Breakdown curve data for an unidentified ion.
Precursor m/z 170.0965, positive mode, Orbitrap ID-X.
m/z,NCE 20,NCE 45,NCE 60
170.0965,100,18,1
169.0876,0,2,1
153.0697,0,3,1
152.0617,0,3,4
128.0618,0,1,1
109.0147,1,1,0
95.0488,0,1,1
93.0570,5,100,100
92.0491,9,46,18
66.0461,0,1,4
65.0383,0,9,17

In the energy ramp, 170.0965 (C12H12N+) starts as the base peak and 93.0570 (C6H7N+) ends as it.
adduct	[M+H]+
fragments	93.0570 C6H7N+; 92.0491 C6H6N+
formula	C12H11N
class	Benzenoids / Benzene and substituted derivatives
smiles	c1ccc(Nc2ccccc2)cc1
name	Diphenylamine
